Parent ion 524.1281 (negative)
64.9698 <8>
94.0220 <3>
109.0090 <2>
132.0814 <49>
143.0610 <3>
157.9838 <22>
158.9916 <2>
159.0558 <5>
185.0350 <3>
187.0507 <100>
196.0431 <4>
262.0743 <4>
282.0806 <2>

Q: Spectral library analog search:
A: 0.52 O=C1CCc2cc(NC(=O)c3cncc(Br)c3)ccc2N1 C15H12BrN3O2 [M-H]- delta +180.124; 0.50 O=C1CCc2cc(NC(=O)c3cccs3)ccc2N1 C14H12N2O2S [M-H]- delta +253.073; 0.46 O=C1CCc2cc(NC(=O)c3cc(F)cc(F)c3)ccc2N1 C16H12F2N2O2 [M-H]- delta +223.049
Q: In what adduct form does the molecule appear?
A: [M+HCOO]-
Q: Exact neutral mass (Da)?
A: 479.1315
Q: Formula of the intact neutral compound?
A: C25H22FN3O4S
Q: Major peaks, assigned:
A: 196.0431 C9H10NO2S-; 187.0507 C10H7N2O2-; 159.0558 C9H7N2O-; 132.0814 C9H10N-; 94.0220 C6H3F-; 64.9698 HO2S-
Q: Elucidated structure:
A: CC1Cc2ccccc2N1S(=O)(=O)c1ccc(F)c(C(=O)Nc2ccc3c(c2)CCC(=O)N3)c1
Q: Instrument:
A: Orbitrap ID-X
Q: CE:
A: NCE 60
